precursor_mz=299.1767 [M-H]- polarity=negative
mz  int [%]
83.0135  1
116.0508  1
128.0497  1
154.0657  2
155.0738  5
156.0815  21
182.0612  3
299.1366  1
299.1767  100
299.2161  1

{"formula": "C18H24N2O2", "rdbe": "8", "groups": "lactam, benzene ring, indole", "smiles": "CC(C)OCCCN1C(=O)CCC1c1c[nH]c2ccccc12", "instrument": "Orbitrap ID-X", "collision_energy": "stepped or merged NCE 20/45/60"}
